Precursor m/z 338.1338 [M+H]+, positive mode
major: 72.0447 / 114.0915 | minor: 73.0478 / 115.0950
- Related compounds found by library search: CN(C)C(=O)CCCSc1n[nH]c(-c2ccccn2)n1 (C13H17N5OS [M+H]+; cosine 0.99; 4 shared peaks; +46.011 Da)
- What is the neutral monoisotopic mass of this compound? 337.1260
- Proposed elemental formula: C16H20FN3O2S
- Compound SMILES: CCn1c(SCCCC(=O)N(C)C)nc2ccc(F)cc2c1=O
- Name: 4-[(3-ethyl-6-fluoro-4-oxo-3,4-dihydroquinazolin-2-yl)sulfanyl]-N,N-dimethylbutanamide
- Which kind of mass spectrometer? Bruker timsTOF Pro 2
- Energy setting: 60 eV
- Collision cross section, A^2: 174.6
